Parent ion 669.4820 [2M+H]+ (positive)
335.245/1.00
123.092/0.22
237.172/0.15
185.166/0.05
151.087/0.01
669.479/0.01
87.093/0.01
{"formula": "C18H30N4O2", "smiles": "Cc1n[nH]c(C)c1C(C)C(=O)N1CCN(C(=O)CCC(C)C)CC1", "instrument": "Bruker timsTOF Pro 2", "collision_energy": "stepped 20/40/60 eV", "ccs": "256.2"}
